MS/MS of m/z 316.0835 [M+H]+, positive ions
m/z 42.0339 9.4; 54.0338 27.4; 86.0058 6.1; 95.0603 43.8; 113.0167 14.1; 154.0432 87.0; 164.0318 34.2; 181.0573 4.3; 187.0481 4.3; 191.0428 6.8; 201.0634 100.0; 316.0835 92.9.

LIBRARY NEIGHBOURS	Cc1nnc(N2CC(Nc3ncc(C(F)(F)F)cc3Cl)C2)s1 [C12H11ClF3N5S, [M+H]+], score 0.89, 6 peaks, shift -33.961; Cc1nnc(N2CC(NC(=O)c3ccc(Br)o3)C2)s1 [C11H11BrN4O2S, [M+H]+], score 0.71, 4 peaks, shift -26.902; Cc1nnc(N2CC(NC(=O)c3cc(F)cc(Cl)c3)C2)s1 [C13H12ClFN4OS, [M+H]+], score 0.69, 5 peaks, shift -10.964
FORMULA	C12H12F3N5S
FRAGMENTS	201.0634 C9H8F3N2+; 154.0432 C6H8N3S+; 113.0167 C4H5N2S+; 95.0603 C5H7N2+; 54.0338 C3H4N+
SMILES	Cc1nnc(N2CC(Nc3ccc(C(F)(F)F)cn3)C2)s1
INSTRUMENT	Orbitrap ID-X, MSn scans merged into one pseudo-MS2
COLLISION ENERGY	NCE 20/30/40/60 merged
